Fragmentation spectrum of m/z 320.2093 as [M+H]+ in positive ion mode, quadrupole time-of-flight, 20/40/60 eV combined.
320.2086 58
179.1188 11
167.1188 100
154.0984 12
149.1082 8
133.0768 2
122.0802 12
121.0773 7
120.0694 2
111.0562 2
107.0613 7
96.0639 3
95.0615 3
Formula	C16H25N5O2
Fragments	179.1188 C10H15N2O+, 167.1188 C9H15N2O+, 154.0984 C7H12N3O+, 149.1082 C9H13N2+, 121.0773 C7H9N2+
Groups	methoxy; imidazole; pyrazole
Smiles	COCCn1ccc(NCC2CCCOC2c2nccn2C)n1
Name	1-(2-methoxyethyl)-N-{[(2R,3S)-2-(1-methyl-1H-imidazol-2-yl)oxan-3-yl]methyl}-1H-pyrazol-3-amine
